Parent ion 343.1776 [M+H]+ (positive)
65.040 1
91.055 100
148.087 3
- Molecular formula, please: C18H22N4O3
- Write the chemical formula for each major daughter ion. 148.087 C8H10N3+; 91.055 C7H7+
- Anyone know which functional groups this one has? amide, benzene ring, pyrrolidine, pyrazole
- Output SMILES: Cn1cc(C2CN(C(=O)COCc3ccccc3)CC2C(N)=O)cn1
- Instrument: Bruker timsTOF Pro 2
- Which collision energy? 40 eV
